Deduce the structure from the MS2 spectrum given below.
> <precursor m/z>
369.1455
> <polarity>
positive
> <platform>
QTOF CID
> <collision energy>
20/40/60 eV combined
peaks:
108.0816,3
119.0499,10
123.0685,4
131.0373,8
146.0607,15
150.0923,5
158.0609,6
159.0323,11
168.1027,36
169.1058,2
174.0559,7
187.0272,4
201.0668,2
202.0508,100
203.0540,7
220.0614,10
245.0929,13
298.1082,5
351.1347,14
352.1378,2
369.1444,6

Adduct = [M+H]+
Neutral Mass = 368.1372
Precursor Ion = C20H21N2O5+
Fragments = 351.1347 C20H19N2O4+; 245.0929 C13H13N2O3+; 202.0508 C11H8NO3+; 168.1027 C9H14NO2+; 159.0323 C9H5NO2+; 146.0607 C9H8NO+; 131.0373 C8H5NO+; 119.0499 C8H7O+
Neutral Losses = H2O (water) to 351.1347
Formula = C20H20N2O5
Rdbe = 12
Groups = amide; phenol; methoxy; benzene ring; pyridine; morpholine; furan
Smiles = COc1ccc2c(O)c(C(=O)N3CCOC(c4ccc(C)o4)C3)cnc2c1
